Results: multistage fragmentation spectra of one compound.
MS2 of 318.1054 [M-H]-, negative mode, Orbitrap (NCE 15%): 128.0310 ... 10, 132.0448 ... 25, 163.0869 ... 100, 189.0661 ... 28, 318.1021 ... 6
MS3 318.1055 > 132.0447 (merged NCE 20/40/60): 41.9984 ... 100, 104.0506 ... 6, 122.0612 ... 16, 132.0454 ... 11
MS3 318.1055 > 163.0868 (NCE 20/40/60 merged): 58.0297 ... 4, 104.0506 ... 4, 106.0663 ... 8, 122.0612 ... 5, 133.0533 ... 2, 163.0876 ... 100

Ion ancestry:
C16H14F2N3O2- -(C8H8F2N2O)-> C8H6NO-
C16H14F2N3O2- -(C7H3F2NO)-> C9H11N2O-
1. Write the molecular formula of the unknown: C16H15F2N3O2
2. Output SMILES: c1cc(CC(=O)NC)ccc1NC(=O)Nc1c(F)cccc1F
